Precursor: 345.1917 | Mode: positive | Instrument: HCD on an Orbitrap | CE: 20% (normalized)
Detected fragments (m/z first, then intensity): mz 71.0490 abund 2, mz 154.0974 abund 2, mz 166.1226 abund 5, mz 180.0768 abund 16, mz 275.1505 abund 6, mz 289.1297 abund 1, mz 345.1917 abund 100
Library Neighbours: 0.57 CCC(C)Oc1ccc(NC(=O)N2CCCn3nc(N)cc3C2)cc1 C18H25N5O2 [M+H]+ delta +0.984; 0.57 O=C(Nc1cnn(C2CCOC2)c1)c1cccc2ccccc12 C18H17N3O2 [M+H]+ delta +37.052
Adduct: [M+H]+
Neutral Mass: 344.1848
Formula: C18H24N4O3
Fragments: 275.1505 C14H19N4O2+, 180.0768 C8H10N3O2+, 166.1226 C10H16NO+
Groups: urea, benzene ring, pyrazole
Smiles: CCCCOc1ccc(NC(=O)Nc2cnn(C3CCOC3)c2)cc1
